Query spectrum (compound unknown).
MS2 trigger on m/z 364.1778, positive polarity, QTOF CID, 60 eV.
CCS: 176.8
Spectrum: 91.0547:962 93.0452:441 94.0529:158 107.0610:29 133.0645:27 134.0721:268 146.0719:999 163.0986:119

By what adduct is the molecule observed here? [M+H]+. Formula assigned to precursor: C20H22N5O2+. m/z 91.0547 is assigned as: C7H7+. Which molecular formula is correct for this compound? C20H21N5O2. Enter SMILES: O=C(NCCc1nnc2ccccn12)C1CC(=O)N(Cc2ccccc2)C1.
